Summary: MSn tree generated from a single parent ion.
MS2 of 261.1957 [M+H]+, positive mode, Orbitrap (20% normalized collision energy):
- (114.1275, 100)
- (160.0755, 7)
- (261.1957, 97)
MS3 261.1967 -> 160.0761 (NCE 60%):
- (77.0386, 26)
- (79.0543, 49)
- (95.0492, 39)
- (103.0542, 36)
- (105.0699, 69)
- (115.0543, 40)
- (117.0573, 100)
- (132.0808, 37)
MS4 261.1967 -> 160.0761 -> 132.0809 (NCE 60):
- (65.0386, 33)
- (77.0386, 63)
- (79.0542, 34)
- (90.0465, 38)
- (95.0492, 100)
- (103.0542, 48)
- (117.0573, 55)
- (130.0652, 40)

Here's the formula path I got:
C16H25N2O+ -(C6H15N)-> C10H10NO+ -(CO)-> C9H10N+
State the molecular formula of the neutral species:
C16H24N2O
Enter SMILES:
CCCN(CCC)CCc1cccc2c1CC(=O)N2
Title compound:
ropinirole
